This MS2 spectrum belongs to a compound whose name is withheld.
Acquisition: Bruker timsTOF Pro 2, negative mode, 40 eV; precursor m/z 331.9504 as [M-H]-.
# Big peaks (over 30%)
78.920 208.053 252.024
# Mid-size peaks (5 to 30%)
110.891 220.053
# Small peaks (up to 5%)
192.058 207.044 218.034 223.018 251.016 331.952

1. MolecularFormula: C13H8BrN3OS
2. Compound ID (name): 2-[2-(4-bromothiophen-2-yl)ethenyl]-3H,4H-pyrido[3,4-d]pyrimidin-4-one
3. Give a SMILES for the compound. C(=Cc1cc(Br)cs1)c1nc2cnccc2c(=O)[nH]1
